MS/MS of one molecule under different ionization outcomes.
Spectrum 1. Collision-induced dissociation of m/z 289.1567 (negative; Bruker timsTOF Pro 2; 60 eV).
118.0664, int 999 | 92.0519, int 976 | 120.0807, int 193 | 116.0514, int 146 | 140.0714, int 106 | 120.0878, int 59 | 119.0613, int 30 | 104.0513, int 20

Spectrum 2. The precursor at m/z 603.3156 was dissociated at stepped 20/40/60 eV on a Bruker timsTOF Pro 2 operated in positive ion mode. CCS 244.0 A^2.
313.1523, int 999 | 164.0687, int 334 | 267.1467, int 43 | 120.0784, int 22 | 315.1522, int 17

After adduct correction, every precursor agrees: 290.1640 from 289.1567 as [M-H]-, 290.1632 from 603.3156 as [2M+Na]+.
Proposed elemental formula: C16H22N2O3. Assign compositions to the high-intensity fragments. from the [2M+Na]+ precursor, 313.1523 C16H22N2NaO3+; 267.1467 C15H20N2NaO+; 164.0687 C7H11NNaO2+. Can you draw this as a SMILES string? N1(CC(=O)N(CC)c2ccccc2)CCCCC1C(=O)O.
